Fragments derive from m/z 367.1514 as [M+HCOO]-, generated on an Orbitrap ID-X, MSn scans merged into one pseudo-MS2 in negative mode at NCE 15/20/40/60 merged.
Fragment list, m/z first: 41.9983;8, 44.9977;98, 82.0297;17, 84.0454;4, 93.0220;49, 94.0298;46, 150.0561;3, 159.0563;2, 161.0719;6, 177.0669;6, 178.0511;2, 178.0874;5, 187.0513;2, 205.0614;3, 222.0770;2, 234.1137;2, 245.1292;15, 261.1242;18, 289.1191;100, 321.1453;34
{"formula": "C16H22N2O5", "smiles": "COC(=O)CCCNC(=O)c1ccnc(OC2CCOCC2)c1"}
